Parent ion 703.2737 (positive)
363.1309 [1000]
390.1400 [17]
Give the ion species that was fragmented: [2M+Na]+
Molecular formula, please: C19H20N2O4
What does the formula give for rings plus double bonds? 11
Which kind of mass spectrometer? Bruker timsTOF Pro 2
Energy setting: 20 eV
CCS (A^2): 254.2
